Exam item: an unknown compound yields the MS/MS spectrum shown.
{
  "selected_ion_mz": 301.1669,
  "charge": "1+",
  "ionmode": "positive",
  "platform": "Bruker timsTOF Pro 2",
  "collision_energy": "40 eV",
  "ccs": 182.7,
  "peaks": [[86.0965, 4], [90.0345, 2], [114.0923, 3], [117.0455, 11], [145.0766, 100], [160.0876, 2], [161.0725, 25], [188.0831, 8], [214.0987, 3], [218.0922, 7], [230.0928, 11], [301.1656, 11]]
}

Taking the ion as [M+H]+, the neutral mass is 301.1669 - 1.0073 = 300.1596 Da.
Considering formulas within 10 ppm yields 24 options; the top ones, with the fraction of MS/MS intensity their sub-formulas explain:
C9H20N10S +1.0 ppm, 94%
C16H20N4O2 +3.3 ppm, 100%
C8H24N6O4S +5.5 ppm, 35%
C9H17FN10O +8.5 ppm, 100%
C11H18F2N8 -8.7 ppm, 67%
Candidate C16H20N4O2 preferred (+3.3 ppm, RDBE 9); candidates such as C9H17FN10O achieve the same coverage only with more heteroatom kinds.
Main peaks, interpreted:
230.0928 C12H12N3O2+, loss of C4H9N
218.0922 C11H12N3O2+, loss of C5H9N
188.0831 C10H10N3O+, loss of C6H11NO
117.0455 C7H5N2+, loss of C9H16N2O2
86.0965 C5H12N+, loss of C11H9N3O2
Bond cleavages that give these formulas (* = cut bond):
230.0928 *CC(O*)c1nc(-c2cc(C3CC3)ccn2)no1
218.0922 *OC(*)c1nc(-c2cc(C3CC3)ccn2)no1
188.0831 *c1nc(-c2cc(C3CC3)ccn2)no1
86.0965 *CN(C)CC(*)C
Conclusion: (2R,6R)-2-[3-(4-cyclopropylpyridin-2-yl)-1,2,4-oxadiazol-5-yl]-4,6-dimethylmorpholine, C16H20N4O2, CC1CN(C)CC(c2nc(-c3cc(C4CC4)ccn3)no2)O1.
